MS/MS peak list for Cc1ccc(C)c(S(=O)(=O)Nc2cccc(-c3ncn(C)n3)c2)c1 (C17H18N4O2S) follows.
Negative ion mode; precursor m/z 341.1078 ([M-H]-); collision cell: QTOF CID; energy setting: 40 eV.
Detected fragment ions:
m/z (Th)|Relative|assignment
341.1087|56|C17H17N4O2S-
285.0682|27|
277.1460|47|
261.1125|53|
221.1093|21|
173.0830|72|C9H9N4-
172.0751|100|
151.0218|28|C8H7OS-
CCS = 184.7
